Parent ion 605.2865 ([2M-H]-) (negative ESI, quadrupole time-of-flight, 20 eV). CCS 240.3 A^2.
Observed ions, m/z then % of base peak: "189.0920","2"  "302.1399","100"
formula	C17H21NO4
fragments	302.1399 C17H20NO4-
smiles	O=C(O)C1COCCN1C(=O)CC1CCc2ccccc2C1
